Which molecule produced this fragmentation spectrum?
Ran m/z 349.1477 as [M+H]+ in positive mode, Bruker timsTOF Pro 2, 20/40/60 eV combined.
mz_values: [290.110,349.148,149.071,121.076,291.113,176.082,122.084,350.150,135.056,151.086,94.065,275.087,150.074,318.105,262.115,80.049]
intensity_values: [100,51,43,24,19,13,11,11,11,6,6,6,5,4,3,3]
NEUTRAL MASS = 348.1398
PRECURSOR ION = C17H19F2N4O2+
FRAGMENTS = 290.110 C15H14F2N3O+, 176.082 C9H10N3O+, 149.071 C8H9N2O+, 135.056 C7H7N2O+, 121.076 C7H9N2+
FORMULA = C17H18F2N4O2
RDBE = 10
GROUPS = amide; aniline nitrogen; benzene ring; pyridine; aryl fluoride
SMILES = C(NC(=O)c1ccc(N(C)C)nc1)(C(=O)NC)c1ccc(F)c(F)c1
NAME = 2-(3,4-difluorophenyl)-2-{[6-(dimethylamino)pyridin-3-yl]formamido}-N-methylacetamide
